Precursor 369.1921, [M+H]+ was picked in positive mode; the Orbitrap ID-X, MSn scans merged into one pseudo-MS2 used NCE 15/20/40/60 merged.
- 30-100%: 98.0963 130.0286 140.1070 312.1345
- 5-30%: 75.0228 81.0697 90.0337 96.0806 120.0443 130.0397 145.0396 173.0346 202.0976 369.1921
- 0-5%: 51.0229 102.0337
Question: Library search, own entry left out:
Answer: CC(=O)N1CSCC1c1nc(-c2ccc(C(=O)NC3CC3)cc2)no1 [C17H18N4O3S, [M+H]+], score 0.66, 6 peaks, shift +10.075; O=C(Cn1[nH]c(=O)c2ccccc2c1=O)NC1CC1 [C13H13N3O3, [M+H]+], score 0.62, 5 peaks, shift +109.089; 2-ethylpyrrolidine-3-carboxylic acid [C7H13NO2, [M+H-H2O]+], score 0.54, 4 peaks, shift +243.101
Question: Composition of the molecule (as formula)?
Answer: C20H24N4O3
Question: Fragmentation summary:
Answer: 312.1345 C17H18N3O3+; 130.0286 C8H4NO+; 98.0963 C6H12N+
Question: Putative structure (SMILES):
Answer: CC(=O)NC(c1nc(-c2ccc(C(=O)NC3CC3)cc2)no1)C1CCCC1
